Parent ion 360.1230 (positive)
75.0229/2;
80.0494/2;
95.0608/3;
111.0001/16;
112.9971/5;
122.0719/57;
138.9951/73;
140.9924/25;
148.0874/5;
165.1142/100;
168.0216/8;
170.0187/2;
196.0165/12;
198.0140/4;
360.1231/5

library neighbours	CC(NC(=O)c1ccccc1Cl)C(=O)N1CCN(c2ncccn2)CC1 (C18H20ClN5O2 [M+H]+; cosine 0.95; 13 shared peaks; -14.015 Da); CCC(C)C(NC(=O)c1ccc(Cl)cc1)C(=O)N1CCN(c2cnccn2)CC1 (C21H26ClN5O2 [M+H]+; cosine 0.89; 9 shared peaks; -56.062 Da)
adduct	[M+H]+
candidate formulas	C17H18ClN5O2 (+2.3 ppm), C12H26NO7PS (-2.9 ppm), C15H14FN7O3 (+4.2 ppm); 89 CHNOPSFCl formulas within 10 ppm
formula	C17H18ClN5O2
fragments	165.1142 C8H13N4+; 138.9951 C7H4ClO+; 122.0719 C6H8N3+
smiles	O=C(NCC(=O)N1CCN(c2ncccn2)CC1)c1ccccc1Cl
instrument	Bruker timsTOF Pro 2
collision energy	20/40/60 eV combined
ccs	172.9
